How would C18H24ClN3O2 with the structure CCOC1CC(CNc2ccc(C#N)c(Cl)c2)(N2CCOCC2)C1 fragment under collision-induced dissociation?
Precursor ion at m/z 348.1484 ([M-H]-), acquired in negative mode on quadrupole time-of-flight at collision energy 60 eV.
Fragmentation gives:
#Mass	Rel. Int.	Annotation
80.051	0.05	C5H6N-
88.020	0.12	C6H2N-
107.061	0.09	C6H7N2-
115.031	0.62	C7H3N2-
135.997	0.07	C7H3ClN-
141.047	0.19
150.000	0.08	C7H3ClN2-
150.013	0.12	C8H5ClN-
151.007	1.00	C7H4ClN2-
164.016	0.05
177.022	0.17	C9H6ClN2-
215.039	0.10	C12H8ClN2-
Ion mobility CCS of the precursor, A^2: 193.5
